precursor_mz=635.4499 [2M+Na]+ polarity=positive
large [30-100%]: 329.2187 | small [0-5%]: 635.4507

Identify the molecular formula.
C18H30N2O2
Instrument:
Bruker timsTOF Pro 2
Which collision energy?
stepped 20/40/60 eV
Collision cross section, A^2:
276.6
